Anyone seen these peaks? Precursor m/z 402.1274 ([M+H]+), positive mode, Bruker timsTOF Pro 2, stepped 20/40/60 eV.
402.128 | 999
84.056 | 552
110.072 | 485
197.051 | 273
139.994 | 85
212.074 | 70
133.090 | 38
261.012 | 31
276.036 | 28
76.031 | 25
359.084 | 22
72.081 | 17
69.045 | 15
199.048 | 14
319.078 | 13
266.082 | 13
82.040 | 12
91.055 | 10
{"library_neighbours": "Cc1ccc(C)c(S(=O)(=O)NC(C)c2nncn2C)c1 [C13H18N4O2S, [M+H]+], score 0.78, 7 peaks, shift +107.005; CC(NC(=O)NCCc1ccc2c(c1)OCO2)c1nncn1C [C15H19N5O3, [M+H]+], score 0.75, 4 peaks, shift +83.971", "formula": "C15H23N5O4S2", "fragments": "212.074 C10H14NO2S+; 110.072 C5H8N3+; 84.056 C3H6N3+", "smiles": "CCN(CC)S(=O)(=O)c1ccc(S(=O)(=O)NC(C)c2nncn2C)cc1"}
